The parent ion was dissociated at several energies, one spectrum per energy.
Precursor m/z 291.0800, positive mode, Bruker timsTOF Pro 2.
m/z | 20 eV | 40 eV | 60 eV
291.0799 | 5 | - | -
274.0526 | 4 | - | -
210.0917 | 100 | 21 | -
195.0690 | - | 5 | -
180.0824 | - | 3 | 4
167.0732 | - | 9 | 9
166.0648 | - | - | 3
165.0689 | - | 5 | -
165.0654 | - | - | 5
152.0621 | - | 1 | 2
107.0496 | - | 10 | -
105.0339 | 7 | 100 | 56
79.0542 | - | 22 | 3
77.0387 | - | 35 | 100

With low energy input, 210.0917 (C14H12NO+) is the prominent product ion; with high energy input, 77.0387 (C6H5+) is.
{"adduct": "[M+H]+", "fragments": "210.0917 C14H12NO+; 107.0496 C7H7O+; 105.0339 C7H5O+; 79.0542 C6H7+; 77.0387 C6H5+", "formula": "C14H14N2O3S", "smiles": "c1cccc(C(=O)Nc2ccc(C)c(S(N)(=O)=O)c2)c1"}
